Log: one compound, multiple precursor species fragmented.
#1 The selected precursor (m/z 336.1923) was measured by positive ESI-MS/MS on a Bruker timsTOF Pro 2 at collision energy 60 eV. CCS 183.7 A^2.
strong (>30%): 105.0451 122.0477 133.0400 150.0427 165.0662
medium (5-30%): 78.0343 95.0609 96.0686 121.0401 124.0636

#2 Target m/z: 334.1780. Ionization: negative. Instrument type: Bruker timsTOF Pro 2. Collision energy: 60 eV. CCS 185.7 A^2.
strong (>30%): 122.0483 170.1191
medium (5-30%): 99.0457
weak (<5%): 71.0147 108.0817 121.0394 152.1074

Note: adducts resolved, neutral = 335.1850 from 336.1923 as [M+H]+; 335.1853 from 334.1780 as [M-H]-.
Formula: C17H25N3O4
Fragments: from the [M+H]+ precursor, 165.0662 C8H9N2O2+, 150.0427 C7H6N2O2+, 133.0400 C7H5N2O+, 122.0477 C6H6N2O+, 105.0451 C6H5N2+
Smiles: COc1ccc(NC(=O)NC(C)C2CC(C(=O)O)C2(C)C)c(C)n1
